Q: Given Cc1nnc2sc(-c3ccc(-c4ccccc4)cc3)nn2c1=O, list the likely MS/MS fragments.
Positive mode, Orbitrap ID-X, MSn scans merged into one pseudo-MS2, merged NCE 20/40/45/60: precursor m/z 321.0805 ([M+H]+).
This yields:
large, over 30%: [178.0651, 179.0728, 193.0758, 197.0418, 321.0801]
medium, 5 to 30%: [57.9745, 99.0008, 115.0541, 141.0697, 152.0619, 194.0836, 293.0855]
